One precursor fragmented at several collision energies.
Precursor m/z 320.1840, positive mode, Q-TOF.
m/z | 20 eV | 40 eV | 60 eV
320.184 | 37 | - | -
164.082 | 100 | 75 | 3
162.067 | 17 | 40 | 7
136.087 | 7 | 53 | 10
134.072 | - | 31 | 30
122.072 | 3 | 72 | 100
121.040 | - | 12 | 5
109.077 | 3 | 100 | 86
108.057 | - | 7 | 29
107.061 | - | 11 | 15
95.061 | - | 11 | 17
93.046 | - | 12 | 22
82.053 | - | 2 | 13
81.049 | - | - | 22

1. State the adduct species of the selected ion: [M+H]+
2. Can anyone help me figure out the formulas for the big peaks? 121.040 C6H5N2O+; 109.077 C6H9N2+; 107.061 C6H7N2+; 95.061 C5H7N2+; 93.046 C5H5N2+; 82.053 C4H6N2+
3. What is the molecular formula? C14H21N7O2
4. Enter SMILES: Cc1c(C(=O)N2CC(O)C(N(C)C)C2)nnn1-c1ccn(C)n1
